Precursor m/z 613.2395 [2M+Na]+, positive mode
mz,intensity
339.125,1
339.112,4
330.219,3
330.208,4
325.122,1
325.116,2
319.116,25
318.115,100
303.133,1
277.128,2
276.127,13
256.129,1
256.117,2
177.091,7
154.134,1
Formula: C13H15F2N5O
Instrument: Bruker timsTOF Pro 2
Collision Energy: stepped 20/40/60 eV
Ccs: 236.5
